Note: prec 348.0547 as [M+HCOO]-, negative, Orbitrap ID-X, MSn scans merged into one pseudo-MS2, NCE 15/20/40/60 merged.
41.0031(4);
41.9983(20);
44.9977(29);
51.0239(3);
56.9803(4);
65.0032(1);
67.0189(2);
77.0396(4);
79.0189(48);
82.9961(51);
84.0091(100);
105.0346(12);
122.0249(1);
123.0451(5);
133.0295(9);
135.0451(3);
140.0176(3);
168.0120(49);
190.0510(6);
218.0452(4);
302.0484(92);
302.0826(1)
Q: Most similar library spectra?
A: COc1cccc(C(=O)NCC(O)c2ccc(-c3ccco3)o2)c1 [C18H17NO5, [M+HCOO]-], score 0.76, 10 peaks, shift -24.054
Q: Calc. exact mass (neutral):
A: 303.0565
Q: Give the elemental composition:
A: C15H13NO4S
Q: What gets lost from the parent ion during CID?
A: CH2O2 (formic acid from the adduct) to 302.0484
Q: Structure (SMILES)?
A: O=C(NCC(O)c1ccc(-c2ccco2)o1)c1cccs1
